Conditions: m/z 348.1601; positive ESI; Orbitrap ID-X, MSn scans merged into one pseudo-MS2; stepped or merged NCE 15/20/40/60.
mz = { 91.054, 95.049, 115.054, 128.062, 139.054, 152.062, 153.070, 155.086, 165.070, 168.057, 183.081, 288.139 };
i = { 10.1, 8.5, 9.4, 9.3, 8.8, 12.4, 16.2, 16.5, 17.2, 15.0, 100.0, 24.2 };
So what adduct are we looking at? [M+H]+. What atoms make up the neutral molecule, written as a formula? C22H21NO3. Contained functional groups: carboxylic acid, aniline nitrogen, benzene ring. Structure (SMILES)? c1cc(NCc2cccc(Oc3ccccc3)c2)ccc1CCC(=O)O.
